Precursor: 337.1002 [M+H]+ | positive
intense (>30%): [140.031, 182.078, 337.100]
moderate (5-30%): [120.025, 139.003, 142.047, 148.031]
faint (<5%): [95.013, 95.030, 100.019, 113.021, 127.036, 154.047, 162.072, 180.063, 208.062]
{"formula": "C16H14F2N2O4", "smiles": "O=C(O)c1ccc(C(=O)NC2CCN(c3c(F)cccc3F)C2)o1", "instrument": "Bruker timsTOF Pro 2", "collision_energy": "20/40/60 eV combined", "ccs": "174.9"}
